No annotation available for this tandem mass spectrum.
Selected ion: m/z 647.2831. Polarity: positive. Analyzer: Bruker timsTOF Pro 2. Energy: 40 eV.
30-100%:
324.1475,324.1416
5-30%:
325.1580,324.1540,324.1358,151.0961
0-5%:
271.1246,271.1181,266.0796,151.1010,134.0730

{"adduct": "[2M+H]+", "neutral_mass": "323.1382", "precursor_ion": "C34H35N10O4+", "fragments": "324.1475 C17H18N5O2+", "formula": "C17H17N5O2", "rdbe": "12", "groups": "amide; lactam; nitrile; benzene ring; pyrazole", "smiles": "C1C(=O)Nc2cc(CC(=O)Nc3cc(C)nn3CCC#N)ccc21"}
